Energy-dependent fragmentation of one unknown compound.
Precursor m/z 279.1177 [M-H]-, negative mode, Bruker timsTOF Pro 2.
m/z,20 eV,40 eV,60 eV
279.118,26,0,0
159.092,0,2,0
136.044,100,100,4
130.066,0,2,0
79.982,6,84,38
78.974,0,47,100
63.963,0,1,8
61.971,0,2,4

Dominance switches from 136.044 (C4H10NO2S-) to 78.974 (HNO2S-) across the collision energy range.
Formula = C14H20N2O2S
Smiles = CCCCS(=O)(=O)NCCc1c[nH]c2ccccc12
